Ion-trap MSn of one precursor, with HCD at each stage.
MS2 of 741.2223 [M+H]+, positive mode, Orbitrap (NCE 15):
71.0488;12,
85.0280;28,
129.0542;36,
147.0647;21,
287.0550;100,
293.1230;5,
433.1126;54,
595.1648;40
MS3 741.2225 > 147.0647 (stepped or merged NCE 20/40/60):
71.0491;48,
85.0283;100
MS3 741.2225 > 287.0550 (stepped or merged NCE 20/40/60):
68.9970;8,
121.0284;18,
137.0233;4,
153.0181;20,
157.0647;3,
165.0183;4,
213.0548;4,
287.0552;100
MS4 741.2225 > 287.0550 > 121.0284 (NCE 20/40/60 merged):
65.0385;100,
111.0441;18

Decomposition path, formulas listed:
C33H41O19+ -(C27H30O15)-> C6H11O4+
C33H41O19+ -(C18H30O13)-> C15H11O6+ -(C8H6O4)-> C7H5O2+
1. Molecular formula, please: C33H40O19
2. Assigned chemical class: Flavonoids
3. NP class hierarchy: Shikimates and Phenylpropanoids / Flavonoids
4. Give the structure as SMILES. OC1C(O)C(C)OC(Oc2cc(O)c3c(=O)c(OC4OC(C)C(O)C(O)C4O)c(-c4ccc(O)cc4)oc3c2)C1OC1OC(CO)C(O)C(O)C1O
5. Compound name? Grosvenorine
